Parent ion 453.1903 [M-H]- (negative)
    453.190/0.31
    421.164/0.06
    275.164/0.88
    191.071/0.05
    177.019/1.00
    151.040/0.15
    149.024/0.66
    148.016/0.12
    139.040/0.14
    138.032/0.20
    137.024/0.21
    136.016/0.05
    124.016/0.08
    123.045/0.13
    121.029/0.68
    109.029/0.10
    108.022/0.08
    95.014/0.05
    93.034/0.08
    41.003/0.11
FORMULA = C26H30O7
FRAGMENTS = 275.164 C17H23O3-; 177.019 C9H5O4-; 151.040 C8H7O3-; 149.024 C8H5O3-; 139.040 C7H7O3-; 138.032 C7H6O3-; 137.024 C7H5O3-; 121.029 C7H5O2-
CLASS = Phenylpropanoids and polyketides > Flavonoids > Flavans
NP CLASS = Shikimates and Phenylpropanoids > Flavonoids > Dihydroflavonols
SMILES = C=C(C)C(CC=C(C)C)Cc1c(O)cc(OC)c2c1OC(c1ccc(O)cc1O)C(O)C2=O
NAME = Kushenol I
MAIN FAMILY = Fabaceae
INSTRUMENT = Orbitrap ID-X, MSn scans merged into one pseudo-MS2
COLLISION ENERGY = merged NCE 20/30/40/60
